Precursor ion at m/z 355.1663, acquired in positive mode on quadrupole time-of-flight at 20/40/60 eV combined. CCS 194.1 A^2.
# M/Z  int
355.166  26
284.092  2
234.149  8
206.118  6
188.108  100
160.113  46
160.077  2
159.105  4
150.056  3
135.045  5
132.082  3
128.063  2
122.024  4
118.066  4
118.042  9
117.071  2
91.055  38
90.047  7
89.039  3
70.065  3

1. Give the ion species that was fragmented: [M+H]+
2. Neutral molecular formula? C20H22N2O4
3. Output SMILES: CCOc1ncccc1C(=O)OCc1ccc(C(=O)N2CCCC2)cc1
